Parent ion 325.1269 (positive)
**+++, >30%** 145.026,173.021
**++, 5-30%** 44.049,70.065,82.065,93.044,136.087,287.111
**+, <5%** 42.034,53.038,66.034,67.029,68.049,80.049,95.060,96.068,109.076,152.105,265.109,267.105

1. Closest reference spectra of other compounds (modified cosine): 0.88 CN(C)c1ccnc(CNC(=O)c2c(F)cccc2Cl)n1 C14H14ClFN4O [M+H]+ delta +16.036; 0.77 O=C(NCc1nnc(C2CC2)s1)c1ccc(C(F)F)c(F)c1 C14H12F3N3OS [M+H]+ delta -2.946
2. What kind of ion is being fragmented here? [M+H]+
3. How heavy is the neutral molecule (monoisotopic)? 324.1198
4. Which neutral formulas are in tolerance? C15H15F3N4O (-0.5 ppm), C11H22FN4O2PS (+3.4 ppm), C8H12F4N10 (+4.2 ppm); 28 CHNOPSFCl formulas within 5 ppm
5. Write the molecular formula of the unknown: C15H15F3N4O
6. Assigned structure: n1c(N(C)C)ccnc1CNC(=O)c1ccccc1C(F)(F)F
7. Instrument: Orbitrap ID-X
8. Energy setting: 60% (normalized)
